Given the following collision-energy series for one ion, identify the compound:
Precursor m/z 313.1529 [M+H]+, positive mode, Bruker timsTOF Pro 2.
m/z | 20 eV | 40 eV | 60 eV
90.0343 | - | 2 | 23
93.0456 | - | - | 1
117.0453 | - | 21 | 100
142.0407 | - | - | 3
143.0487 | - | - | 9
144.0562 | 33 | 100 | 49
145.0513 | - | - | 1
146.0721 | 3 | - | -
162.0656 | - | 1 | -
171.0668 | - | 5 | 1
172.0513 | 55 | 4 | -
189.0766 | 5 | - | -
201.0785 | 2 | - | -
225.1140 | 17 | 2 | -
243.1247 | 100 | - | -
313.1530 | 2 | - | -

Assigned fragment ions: 243.1247 C13H15N4O+, 225.1140 C13H13N4+, 172.0513 C9H6N3O+, 144.0562 C8H6N3+, 90.0343 C6H4N+. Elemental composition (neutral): C14H16N8O. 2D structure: CCCC(NC(=O)c1cccc(-n2cccn2)n1)c1nnn[nH]1.
